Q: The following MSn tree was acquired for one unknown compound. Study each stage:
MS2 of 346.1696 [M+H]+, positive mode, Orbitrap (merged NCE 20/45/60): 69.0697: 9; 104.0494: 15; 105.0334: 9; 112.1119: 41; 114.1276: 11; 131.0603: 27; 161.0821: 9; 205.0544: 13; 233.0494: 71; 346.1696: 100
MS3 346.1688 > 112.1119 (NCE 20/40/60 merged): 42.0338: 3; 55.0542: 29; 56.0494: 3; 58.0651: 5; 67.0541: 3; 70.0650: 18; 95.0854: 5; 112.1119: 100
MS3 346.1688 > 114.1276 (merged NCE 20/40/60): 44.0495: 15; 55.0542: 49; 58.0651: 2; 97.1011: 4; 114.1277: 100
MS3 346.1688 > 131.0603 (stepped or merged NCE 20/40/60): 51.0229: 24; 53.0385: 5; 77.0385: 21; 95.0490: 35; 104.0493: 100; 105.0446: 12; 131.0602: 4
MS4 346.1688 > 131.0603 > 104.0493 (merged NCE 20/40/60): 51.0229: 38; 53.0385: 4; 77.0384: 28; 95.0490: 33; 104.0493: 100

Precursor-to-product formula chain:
C17H24N5OS+ -(C10H10N4OS)-> C7H14N+
C17H24N5OS+ -(C10H8N4OS)-> C7H16N+
1. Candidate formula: C17H23N5OS
2. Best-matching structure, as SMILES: CC1CCCC(C)N1C(=O)CSc1nnc(-c2ccccc2)n1N
